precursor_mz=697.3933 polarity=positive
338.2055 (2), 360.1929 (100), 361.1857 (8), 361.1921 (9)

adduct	[2M+Na]+
formula	C18H23N7
instrument	Bruker timsTOF Pro 2
collision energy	40 eV
